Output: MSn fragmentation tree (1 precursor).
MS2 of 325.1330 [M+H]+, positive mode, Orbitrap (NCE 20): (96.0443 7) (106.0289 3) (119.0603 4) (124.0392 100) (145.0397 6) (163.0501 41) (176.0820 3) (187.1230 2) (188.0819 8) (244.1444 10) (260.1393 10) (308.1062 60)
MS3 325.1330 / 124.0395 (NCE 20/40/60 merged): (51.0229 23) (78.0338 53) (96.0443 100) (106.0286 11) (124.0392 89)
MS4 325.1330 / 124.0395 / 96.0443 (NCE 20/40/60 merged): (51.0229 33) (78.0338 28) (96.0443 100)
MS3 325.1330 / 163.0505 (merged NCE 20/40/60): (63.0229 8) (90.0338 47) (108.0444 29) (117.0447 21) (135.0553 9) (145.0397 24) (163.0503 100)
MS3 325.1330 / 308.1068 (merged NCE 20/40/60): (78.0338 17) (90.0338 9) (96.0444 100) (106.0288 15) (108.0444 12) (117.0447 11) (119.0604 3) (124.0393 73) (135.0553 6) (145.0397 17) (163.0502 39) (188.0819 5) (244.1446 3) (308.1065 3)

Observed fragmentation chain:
C14H21N4O3S+, minus H3N gives C14H18N3O3S+
What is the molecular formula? C14H20N4O3S. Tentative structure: CC(C)CCN(C)C(=O)c1nc(S(N)(=O)=O)c2ccccn12.
